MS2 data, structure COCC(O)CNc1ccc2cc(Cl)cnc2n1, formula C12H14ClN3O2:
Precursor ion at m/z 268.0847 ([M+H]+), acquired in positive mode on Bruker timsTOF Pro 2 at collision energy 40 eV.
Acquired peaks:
135.996=0.03; 163.006=0.72; 165.020=0.09; 178.029=0.04; 180.033=0.14; 182.071=0.05; 183.079=0.04; 191.038=0.08; 192.033=1.00; 203.025=0.08; 204.032=0.06; 216.033=0.03; 217.041=0.07; 218.048=0.44; 236.059=0.06
